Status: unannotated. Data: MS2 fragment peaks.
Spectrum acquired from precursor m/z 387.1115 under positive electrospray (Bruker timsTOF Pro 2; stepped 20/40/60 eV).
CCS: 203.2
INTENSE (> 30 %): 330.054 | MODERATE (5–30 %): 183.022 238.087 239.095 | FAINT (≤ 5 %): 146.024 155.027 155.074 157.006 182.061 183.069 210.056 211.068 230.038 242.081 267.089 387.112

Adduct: [M+H]+
Formula: C20H19ClN2O4
Smiles: O=C(Cc1cc(Cl)c2c(c1)OCCO2)Nc1cccc(C(=O)NC2CC2)c1
